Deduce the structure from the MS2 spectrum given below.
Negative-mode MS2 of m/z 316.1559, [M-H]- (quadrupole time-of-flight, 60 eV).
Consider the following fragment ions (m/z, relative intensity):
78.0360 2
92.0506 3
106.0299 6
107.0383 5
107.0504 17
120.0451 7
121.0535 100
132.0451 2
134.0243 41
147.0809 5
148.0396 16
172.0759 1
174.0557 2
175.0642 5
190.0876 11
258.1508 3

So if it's [M-H]-, the molecule itself is 316.1559 + 1.0073 = 317.1632 Da.
formula_candidates=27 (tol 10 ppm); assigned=C18H23NO4; error=+1.5 ppm; rdbe=8
Formulas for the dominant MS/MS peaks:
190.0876 C11H12NO2-, loss of C7H10O2
175.0642 C10H9NO2-, loss of C8H13O2
148.0396 C8H6NO2-, loss of C10H16O2
134.0243 C7H4NO2-, loss of C11H18O2
121.0535 C7H7NO-, loss of C11H15O3
120.0451 C7H6NO-, loss of C11H16O3
107.0504 C7H7O-, loss of C11H15NO3
Substructures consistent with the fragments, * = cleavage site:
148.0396 *Oc1ccc(NC(*)=O)c(C)c1
121.0535 *Nc1ccc(O*)cc1C
120.0451 *Nc1ccc(O*)cc1C
107.0504 *Oc1ccc(*)c(C)c1
The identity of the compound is CC1=CCC(C)(C(=O)Nc2ccc(OCC(=O)O)cc2C)CC1, formula C18H23NO4.
